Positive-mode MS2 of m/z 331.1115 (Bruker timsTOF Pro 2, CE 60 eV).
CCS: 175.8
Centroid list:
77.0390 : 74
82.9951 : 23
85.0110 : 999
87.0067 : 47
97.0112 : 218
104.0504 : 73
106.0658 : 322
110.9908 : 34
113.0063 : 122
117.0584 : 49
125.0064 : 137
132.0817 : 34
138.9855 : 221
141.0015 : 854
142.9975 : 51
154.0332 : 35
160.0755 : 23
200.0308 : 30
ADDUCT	[M+H]+
NEUTRAL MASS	330.1038
CANDIDATE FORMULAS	C15H12F2N6O (+0.5 ppm), C17H18N2O3S (+1.2 ppm), C14H19ClF4O2 (+9.9 ppm); 74 CHNOPSFCl formulas within 10 ppm
FORMULA	C17H18N2O3S
FRAGMENTS	141.0015 C6H5O2S+; 138.9855 C6H3O2S+; 106.0658 C7H8N+; 97.0112 C5H5S+; 85.0110 C4H5S+
DIAGNOSTIC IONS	77.0390 = phenyl
SMILES	CN(Cc1ccsc1C(=O)O)C1CCN(c2ccccc2)C1=O
NAME	3-{[methyl(2-oxo-1-phenylpyrrolidin-3-yl)amino]methyl}thiophene-2-carboxylic acid
